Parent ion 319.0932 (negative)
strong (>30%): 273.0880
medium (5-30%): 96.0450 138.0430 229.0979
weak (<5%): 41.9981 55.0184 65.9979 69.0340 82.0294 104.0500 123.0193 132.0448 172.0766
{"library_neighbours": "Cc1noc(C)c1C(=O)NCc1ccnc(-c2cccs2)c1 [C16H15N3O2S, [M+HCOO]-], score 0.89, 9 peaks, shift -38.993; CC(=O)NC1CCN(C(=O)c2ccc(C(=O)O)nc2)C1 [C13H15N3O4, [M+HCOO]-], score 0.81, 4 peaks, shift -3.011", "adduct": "[M+HCOO]-", "candidate_formulas": "C12H16F2N2OS (-0.5 ppm), C14H14N2O4 (-1.3 ppm), C14H20ClFS (-3.0 ppm); 13 CHNOPSFCl formulas within 5 ppm", "formula": "C14H14N2O4", "fragments": "273.0880 C14H13N2O4-; 229.0979 C13H13N2O2-; 138.0430 C6H6N2O2-; 96.0450 C5H6NO-; 41.9981 CNO-", "groups": "carboxylic acid, amide, benzene ring", "smiles": "Cc1noc(C)c1C(=O)NCc1cccc(C(=O)O)c1", "name": "3-{[(3,5-dimethyl-1,2-oxazol-4-yl)formamido]methyl}benzoic acid", "instrument": "Orbitrap ID-X", "collision_energy": "merged NCE 20/30/60"}
